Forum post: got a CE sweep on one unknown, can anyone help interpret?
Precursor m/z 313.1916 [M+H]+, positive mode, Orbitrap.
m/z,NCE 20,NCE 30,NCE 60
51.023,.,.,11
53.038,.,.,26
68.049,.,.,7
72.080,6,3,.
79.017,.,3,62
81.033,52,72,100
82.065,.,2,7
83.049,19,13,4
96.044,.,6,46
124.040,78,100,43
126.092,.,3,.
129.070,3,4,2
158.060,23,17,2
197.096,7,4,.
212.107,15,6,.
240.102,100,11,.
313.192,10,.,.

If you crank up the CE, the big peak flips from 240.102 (C15H14NO2+) to 81.033 (C5H5O+).
Fragments	240.102 C15H14NO2+; 212.107 C14H14NO+; 158.060 C10H8NO+; 124.040 C6H6NO2+; 96.044 C5H6NO+; 83.049 C5H7O+; 81.033 C5H5O+; 79.017 C5H3O+
Formula	C19H24N2O2
Smiles	CCN(CC)Cc1ccc(C(=O)NC2Cc3ccccc3C2)o1
